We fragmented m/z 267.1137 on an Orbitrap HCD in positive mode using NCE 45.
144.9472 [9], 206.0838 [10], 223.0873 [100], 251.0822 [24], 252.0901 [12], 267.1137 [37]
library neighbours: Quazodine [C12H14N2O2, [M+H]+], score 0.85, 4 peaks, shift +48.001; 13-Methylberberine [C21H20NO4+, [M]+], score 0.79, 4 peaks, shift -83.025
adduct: [M+H]+
neutral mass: 266.1055
formula: C16H14N2O2
neutral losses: CH3 (a methyl radical) to 252.0901
class: Diazanaphthalenes / Benzodiazines
smiles: COc1cc2ncc(-c3ccccc3)nc2cc1OC
